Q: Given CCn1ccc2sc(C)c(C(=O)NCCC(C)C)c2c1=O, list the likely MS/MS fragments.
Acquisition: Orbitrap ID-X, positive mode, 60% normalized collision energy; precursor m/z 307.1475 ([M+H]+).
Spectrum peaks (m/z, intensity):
220.0426 : 1000
219.0588 : 262
210.0219 : 359
192.0473 : 94
192.0111 : 290
191.0270 : 336
176.0163 : 125
164.0161 : 492
43.0539 : 73
